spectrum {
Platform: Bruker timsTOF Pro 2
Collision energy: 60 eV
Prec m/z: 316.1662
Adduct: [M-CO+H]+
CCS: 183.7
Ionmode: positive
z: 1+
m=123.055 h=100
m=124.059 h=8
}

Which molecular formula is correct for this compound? C18H21N3O4. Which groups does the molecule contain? amide; methoxy; benzene ring; pyridine. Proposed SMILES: COc1cc(OC)cc(C(=O)NCCC(=O)Nc2ccc(C)cn2)c1.
